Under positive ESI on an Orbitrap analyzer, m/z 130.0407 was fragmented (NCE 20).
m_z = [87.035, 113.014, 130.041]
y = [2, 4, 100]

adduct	[M+H]+
formula	C4H4FN3O
fragments	113.014 C4H2FN2O+
neutral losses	H3N (ammonia) to 113.014
class	Diazines / Pyrimidines and pyrimidine derivatives
groups	pyrimidine; aryl fluoride
smiles	Nc1[nH]c(=O)ncc1F
name	5-Fluorocytosine
